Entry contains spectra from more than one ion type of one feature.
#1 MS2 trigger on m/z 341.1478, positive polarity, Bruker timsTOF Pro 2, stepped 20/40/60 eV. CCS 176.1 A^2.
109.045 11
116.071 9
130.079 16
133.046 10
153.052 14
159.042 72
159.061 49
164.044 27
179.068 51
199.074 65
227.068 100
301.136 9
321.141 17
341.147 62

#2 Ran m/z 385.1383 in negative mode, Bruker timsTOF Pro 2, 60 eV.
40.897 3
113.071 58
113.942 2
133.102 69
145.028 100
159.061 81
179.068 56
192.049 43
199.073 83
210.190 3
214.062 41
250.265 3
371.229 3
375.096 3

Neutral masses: 340.1405 from 341.1478 as [M+H]+; 340.1401 from 385.1383 as [M+HCOO]-.
Formula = C17H19F3N2O2
Fragments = from the [M+HCOO]- precursor, 179.068 C11H9F2-; 159.061 C11H8F-; 145.028 C7H4F3-; 133.102 C10H13-; 113.071 C5H9N2O-
Name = N-methyl-1-(1-{[4-(trifluoromethyl)phenyl]methyl}cyclopropanecarbonyl)azetidine-3-carboxamide
Smiles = CNC(=O)C1CN(C(=O)C2(Cc3ccc(C(F)(F)F)cc3)CC2)C1
